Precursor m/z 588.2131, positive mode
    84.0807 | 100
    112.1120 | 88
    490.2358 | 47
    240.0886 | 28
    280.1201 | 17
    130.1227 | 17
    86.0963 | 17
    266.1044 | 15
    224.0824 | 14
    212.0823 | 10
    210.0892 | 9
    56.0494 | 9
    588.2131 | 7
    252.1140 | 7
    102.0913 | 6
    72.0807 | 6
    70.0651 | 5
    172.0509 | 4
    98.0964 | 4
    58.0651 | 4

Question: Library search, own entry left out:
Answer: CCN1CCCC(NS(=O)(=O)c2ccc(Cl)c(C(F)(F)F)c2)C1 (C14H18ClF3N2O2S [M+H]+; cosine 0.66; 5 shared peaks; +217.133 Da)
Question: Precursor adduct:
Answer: [M+H]+
Question: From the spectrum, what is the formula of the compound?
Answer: C26H31FN7O6P
Question: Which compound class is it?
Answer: Diazanaphthalenes / Benzodiazines
Question: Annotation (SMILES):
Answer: CCN(CCCOc1ccc2c(Nc3cc(CC(=O)Nc4cccc(F)c4)[nH]n3)ncnc2c1)CCOP(=O)(O)O
Question: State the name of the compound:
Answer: Barasertib
Question: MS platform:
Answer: Orbitrap ID-X
Question: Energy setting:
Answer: merged NCE 20/30/60
